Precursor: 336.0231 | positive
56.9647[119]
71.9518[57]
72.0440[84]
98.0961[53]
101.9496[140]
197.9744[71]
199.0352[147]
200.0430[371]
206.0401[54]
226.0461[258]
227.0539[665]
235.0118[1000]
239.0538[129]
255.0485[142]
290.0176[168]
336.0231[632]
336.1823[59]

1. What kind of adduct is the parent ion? [M+H]+
2. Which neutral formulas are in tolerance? C9H10FN5O4S2 (0.0 ppm), C16H8ClF2NO3 (-0.8 ppm), C10H3F2N9OS (+2.7 ppm), C9H14Cl2F2N3O2P (-3.1 ppm), C8H15ClNO9P (-4.4 ppm); 50 CHNOPSFCl formulas within 5 ppm
3. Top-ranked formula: C16H8ClF2NO3
4. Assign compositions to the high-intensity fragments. 290.0176 C15H7ClF2NO+; 227.0539 C14H7F2N+; 226.0461 C14H6F2N+
5. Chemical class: Organoheterocyclic compounds > Quinolines and derivatives > Phenylquinolines
6. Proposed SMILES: O=C(O)c1cn(-c2ccc(F)cc2)c2cc(Cl)c(F)cc2c1=O
7. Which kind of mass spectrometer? Orbitrap ID-X, MSn scans merged into one pseudo-MS2
8. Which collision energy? NCE 20/40/60 merged
